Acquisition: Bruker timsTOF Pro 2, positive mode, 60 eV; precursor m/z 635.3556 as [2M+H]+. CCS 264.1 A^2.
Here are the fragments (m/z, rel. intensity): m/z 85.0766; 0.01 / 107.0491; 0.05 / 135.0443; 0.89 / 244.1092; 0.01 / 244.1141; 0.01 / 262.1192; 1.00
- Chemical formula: C17H23N3O3
- Precursor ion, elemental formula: C34H47N6O6+
- Assigned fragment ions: 262.1192 C13H16N3O3+, 135.0443 C8H7O2+, 107.0491 C7H7O+
- Anyone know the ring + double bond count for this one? 8
- Structure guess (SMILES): CCCc1nnc(NCc2ccc(C(=O)OC(C)(C)C)cc2)o1
